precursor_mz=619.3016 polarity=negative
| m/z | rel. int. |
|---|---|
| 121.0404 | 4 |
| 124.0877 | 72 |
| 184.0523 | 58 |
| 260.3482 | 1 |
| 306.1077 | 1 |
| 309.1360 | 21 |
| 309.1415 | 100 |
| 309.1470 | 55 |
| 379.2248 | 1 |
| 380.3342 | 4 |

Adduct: [2M-H]-
Neutral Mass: 310.1542
Formula: C16H18N6O
Groups: amide; benzene ring; pyrazole
Smiles: CC(C)(C)n1cnc(C(=O)Nc2ccccc2-c2cc[nH]n2)n1
Instrument: Bruker timsTOF Pro 2
Collision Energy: 60 eV
Ccs: 265.4
